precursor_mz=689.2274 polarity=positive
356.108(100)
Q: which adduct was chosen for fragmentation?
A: [2M+Na]+
Q: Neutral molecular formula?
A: C15H18F3NO4
Q: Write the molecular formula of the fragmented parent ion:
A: C30H36F6N2NaO8+
Q: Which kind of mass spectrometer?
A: Bruker timsTOF Pro 2
Q: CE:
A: 20 eV
Q: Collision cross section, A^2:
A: 248.6
